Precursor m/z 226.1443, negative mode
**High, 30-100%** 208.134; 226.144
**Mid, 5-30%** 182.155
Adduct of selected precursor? [M-H]-
What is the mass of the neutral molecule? 227.1521
Molecular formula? C12H21NO3
Fragment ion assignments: 208.134 C12H18NO2-, 182.155 C11H20NO-
Which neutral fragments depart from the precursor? H2O (water) to 208.134; CO2 (carbon dioxide) to 182.155
Annotation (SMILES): CC(C)(C)NC(=O)CC1(C(=O)O)CCCC1
Putative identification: 1-[(tert-butylcarbamoyl)methyl]cyclopentane-1-carboxylic acid
Instrument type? Orbitrap ID-X
Which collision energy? NCE 20
